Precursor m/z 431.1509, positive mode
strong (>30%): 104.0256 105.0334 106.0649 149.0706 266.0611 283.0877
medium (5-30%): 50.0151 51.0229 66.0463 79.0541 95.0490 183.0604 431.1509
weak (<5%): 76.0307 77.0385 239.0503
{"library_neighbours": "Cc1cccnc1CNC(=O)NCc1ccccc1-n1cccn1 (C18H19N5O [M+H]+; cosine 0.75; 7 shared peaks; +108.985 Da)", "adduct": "[M+H]+", "formula": "C24H19FN4O3", "smiles": "NC(=O)Nc1ccc(CNC(=O)c2ccccc2-c2ncc(-c3ccc(F)cc3)o2)cc1", "instrument": "Orbitrap ID-X, MSn scans merged into one pseudo-MS2", "collision_energy": "NCE 15/20/40/60 merged"}
